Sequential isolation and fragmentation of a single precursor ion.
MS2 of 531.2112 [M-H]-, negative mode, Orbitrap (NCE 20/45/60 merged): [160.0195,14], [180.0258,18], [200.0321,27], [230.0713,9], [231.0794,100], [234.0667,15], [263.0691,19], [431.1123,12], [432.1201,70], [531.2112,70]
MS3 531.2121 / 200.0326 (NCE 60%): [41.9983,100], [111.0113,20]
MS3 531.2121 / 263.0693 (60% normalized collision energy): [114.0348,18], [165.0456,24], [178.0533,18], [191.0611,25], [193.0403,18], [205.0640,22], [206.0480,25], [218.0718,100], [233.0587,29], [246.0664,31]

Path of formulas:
C29H26F3N6O-, minus C20H21N5 gives C9H5F3NO-
C29H26F3N6O-, minus C14H16N6 gives C15H10F3O-
FORMULA: C29H27F3N6O
SMILES: Cc1ccc(C(=O)Nc2ccc(CN3CCN(C)CC3)c(C(F)(F)F)c2)cc1C#Cc1cnc2cccnn12
NAME: Ponatinib
